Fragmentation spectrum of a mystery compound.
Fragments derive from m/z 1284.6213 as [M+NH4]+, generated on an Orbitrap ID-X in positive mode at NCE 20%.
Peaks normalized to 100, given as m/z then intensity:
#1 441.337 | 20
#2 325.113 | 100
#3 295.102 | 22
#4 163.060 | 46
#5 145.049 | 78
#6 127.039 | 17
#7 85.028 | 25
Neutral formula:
C59H94O29
Write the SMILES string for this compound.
CC1(C)CCC2(C(=O)OC3OC(COC4OC(CO)C(O)C(O)C4OC4OC(CO)C(O)C(O)C4O)C(O)C(OC4OC(CO)C(O)C(O)C4O)C3O)CCC3(C)C(=CCC4C5(C)CCC(OC6OCC(O)C(O)C6O)C(C)(C(=O)O)C5CCC43C)C2C1
